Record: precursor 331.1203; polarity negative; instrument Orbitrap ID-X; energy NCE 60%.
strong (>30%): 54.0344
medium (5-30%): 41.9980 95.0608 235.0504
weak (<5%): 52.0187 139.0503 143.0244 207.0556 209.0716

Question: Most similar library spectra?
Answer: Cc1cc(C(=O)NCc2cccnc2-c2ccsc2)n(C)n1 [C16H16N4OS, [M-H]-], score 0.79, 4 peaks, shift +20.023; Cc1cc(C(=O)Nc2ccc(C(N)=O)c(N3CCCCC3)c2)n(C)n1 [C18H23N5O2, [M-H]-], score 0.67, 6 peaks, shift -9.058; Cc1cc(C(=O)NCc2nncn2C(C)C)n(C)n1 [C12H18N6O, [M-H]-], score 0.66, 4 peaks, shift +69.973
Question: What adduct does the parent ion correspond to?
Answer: [M-H]-
Question: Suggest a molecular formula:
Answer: C19H16N4O2
Question: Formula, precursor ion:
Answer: C19H15N4O2-
Question: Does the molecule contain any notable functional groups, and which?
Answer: amide; benzene ring; pyrazole
Question: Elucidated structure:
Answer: Cn1nc(C)cc1C(=O)Nc1cccc(-c2nc3ccccc3o2)c1
